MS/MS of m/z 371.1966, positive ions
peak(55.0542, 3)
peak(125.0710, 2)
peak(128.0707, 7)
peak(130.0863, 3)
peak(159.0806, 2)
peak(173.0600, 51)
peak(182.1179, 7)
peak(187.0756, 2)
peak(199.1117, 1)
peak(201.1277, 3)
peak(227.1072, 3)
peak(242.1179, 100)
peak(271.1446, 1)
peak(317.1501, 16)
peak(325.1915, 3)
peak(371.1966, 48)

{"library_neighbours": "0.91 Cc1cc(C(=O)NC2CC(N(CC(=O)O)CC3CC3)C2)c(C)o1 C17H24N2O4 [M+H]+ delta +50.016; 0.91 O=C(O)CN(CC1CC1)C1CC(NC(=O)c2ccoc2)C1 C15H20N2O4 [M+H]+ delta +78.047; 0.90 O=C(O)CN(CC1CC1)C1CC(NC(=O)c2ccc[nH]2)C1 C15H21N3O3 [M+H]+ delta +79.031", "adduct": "[M+H]+", "formula": "C21H26N2O4", "fragments": "317.1501 C17H21N2O4+; 242.1179 C15H16NO2+; 182.1179 C10H16NO2+; 173.0600 C11H9O2+; 128.0707 C6H10NO2+", "rdbe": "10", "smiles": "Cc1cc2occ(C(=O)NC3CC(N(CC(=O)O)CC4CC4)C3)c2cc1C", "instrument": "Orbitrap ID-X", "collision_energy": "NCE 20%"}
